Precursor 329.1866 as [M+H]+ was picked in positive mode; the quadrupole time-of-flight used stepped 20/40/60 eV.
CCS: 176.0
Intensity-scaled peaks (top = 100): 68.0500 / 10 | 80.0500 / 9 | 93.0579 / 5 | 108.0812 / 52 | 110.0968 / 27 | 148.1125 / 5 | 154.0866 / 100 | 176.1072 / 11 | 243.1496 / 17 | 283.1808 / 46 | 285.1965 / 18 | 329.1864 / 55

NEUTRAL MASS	328.1787
CANDIDATE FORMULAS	C13H30Cl2N4O (-1.0 ppm), C19H24N2O3 (+1.9 ppm), C14H24F4N2O2 (+5.9 ppm), C14H30F2N2S2 (-7.7 ppm); 37 CHNOPSFCl formulas within 10 ppm
FORMULA	C19H24N2O3
FRAGMENTS	285.1965 C18H25N2O+; 283.1808 C18H23N2O+; 243.1496 C15H19N2O+; 176.1072 C11H14NO+; 154.0866 C8H12NO2+; 110.0968 C7H12N+; 108.0812 C7H10N+; 68.0500 C4H6N+
SMILES	O=C(C1CCC(C(=O)O)N1C1CC1)N1CCCCc2ccccc21
